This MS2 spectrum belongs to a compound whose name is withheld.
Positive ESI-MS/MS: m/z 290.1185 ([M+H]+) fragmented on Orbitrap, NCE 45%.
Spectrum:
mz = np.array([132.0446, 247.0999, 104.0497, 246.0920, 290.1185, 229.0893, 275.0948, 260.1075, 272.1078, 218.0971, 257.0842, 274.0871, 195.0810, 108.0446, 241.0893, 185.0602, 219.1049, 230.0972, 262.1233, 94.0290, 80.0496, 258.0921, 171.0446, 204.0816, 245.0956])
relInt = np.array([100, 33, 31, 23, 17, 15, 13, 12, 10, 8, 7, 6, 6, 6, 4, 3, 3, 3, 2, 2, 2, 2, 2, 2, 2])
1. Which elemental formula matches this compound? C19H15NO2
2. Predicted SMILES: COc1ccc2cc(C(=O)C=Cc3cccnc3)ccc2c1
